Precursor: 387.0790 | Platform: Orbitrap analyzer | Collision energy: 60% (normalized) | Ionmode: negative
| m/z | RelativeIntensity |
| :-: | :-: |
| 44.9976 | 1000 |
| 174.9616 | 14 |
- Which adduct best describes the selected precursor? [M+HCOO]-
- Formulas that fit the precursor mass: C15H19ClN2O3S (+0.9 ppm), C11H18O12 (+2.8 ppm), C11H17F6O3P (-3.4 ppm), C11H12F2N8OS (-4.3 ppm); 52 CHNOPSFCl formulas within 5 ppm
- Elemental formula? C15H19ClN2O3S
- Assigned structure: O=C(NC1CCCC1)N1CC(S(=O)(=O)c2ccc(Cl)cc2)C1
